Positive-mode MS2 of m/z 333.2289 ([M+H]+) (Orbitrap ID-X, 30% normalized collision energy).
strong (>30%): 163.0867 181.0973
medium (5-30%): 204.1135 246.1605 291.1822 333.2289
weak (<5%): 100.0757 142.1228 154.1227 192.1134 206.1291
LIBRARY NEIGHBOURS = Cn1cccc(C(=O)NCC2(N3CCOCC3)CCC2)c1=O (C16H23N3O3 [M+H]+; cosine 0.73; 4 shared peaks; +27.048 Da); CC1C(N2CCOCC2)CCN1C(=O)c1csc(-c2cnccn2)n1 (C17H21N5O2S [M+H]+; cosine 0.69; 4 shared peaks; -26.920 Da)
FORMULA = C18H28N4O2
FRAGMENTS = 291.1822 C15H23N4O2+; 246.1605 C14H20N3O+; 204.1135 C11H14N3O+; 181.0973 C9H13N2O2+; 163.0867 C9H11N2O+
NEUTRAL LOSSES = C4H9NO (morpholine) to 246.1605
GROUPS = amide; tertiary amine; morpholine; pyrrolidine; pyrazole
SMILES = O1CCN(C2CN(C(=O)c3nn(C)c4c3CCCC4)CC2C)CC1
